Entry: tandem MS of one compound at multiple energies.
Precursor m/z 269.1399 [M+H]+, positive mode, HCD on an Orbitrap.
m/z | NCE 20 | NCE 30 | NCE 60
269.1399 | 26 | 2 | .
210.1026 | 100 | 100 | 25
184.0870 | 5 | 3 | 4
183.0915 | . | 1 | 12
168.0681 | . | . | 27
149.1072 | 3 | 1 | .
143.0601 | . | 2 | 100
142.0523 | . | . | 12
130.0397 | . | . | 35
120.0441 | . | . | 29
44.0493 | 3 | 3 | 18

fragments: 210.1026 C13H12N3+; 183.0915 C12H11N2+; 130.0397 C7H4N3+; 44.0493 C2H6N+
formula: C15H16N4O
smiles: c1cc(C#N)ccc1-n1ncc(C(C)NC(C)=O)c1C
